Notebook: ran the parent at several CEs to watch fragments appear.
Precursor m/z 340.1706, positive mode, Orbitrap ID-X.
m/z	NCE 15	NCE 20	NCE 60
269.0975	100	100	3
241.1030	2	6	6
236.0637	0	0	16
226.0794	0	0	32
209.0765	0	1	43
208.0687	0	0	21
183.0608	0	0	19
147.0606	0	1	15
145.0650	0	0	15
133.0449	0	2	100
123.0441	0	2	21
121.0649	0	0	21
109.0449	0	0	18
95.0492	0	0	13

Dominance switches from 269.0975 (C17H14FO2+) to 133.0449 (C9H6F+) across the collision energy range.
Which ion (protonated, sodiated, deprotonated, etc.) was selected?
[M+H]+
What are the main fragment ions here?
269.0975 C17H14FO2+, 236.0637 C16H9FO+, 226.0794 C15H11FO+, 209.0765 C15H10F+, 208.0687 C15H9F+, 183.0608 C13H8F+, 147.0606 C10H8F+, 145.0650 C10H9O+
Best-fit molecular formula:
C21H22FNO2
Top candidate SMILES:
COc1ccc2c(c1)C(c1ccc(F)cc1)=C(CN1CCCC1)CO2
